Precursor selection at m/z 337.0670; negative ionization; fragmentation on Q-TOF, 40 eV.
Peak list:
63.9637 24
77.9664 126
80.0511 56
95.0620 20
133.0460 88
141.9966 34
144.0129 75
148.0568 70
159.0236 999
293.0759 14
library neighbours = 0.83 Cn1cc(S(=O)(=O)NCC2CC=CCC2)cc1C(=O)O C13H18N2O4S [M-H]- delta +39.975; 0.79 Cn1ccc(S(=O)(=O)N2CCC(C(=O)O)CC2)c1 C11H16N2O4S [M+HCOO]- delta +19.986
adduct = [M-H]-
candidate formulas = C8H21ClFN4O3PS (-0.5 ppm), C15H15FN2O4S (+1.8 ppm), C16H11FN6S (-2.1 ppm), C12H20Cl2N4OS (+2.3 ppm), C10H21F2O6PS (-6.4 ppm); 107 CHNOPSFCl formulas within 10 ppm
formula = C15H15FN2O4S
fragments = 159.0236 C5H7N2O2S-, 148.0568 C9H7FN-, 144.0129 C5H6NO2S-, 133.0460 C9H6F-, 77.9664 NO2S-
smiles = Cn1cc(S(=O)(=O)NC2CCc3cc(F)ccc32)cc1C(=O)O
